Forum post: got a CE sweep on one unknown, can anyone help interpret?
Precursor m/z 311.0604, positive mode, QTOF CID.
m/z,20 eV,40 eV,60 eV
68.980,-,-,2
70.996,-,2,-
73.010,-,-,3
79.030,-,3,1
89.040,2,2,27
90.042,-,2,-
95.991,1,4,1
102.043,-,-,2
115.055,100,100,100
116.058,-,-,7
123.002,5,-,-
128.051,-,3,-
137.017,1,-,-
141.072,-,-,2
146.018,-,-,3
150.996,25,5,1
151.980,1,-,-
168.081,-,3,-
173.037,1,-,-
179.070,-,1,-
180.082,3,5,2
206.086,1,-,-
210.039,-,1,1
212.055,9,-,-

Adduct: [M+H]+
Fragments: 115.055 C9H7+
Formula: C15H10N4O2S
Smiles: O=C(OCC#Cc1ccccc1)c1sccc1-n1cnnn1
Name: 3-phenylprop-2-yn-1-yl 3-(1H-1,2,3,4-tetrazol-1-yl)thiophene-2-carboxylate
